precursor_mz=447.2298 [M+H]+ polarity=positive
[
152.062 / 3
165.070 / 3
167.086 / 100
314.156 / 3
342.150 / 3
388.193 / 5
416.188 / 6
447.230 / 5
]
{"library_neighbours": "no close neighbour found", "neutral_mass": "446.2206", "formula": "C27H30N2O4", "smiles": "CCOC(=O)C12CCCC=C1N(Cc1ccc(-c3ccccc3)cc1)C(=O)C2CC(=O)NC", "name": "Fumarate hydratase-IN-1", "instrument": "Orbitrap ID-X", "collision_energy": "NCE 20/30/60 merged"}
